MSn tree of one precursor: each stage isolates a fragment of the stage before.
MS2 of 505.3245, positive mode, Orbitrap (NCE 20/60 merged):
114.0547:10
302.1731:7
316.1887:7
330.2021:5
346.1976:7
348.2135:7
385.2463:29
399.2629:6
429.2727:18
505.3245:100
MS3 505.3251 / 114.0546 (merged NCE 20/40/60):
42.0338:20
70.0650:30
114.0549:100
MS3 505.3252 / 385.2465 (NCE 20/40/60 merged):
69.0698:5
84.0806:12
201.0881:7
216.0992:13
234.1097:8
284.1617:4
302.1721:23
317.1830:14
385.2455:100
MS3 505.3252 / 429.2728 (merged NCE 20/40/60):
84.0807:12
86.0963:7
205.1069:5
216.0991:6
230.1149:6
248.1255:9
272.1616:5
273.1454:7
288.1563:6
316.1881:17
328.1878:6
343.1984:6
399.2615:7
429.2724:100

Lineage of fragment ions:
C24H41N8O4+, minus C5H12O3 gives C19H29N8O+
C24H41N8O4+, minus C3H8O2 gives C21H33N8O2+
Question: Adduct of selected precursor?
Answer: [M+H]+
Question: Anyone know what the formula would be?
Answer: C24H40N8O4
Question: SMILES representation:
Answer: OCCN(CCO)c1nc(N2CCCCC2)c2nc(N(CCO)CCO)nc(N3CCCCC3)c2n1
Question: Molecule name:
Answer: dipyridamole
Question: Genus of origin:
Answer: Prangos
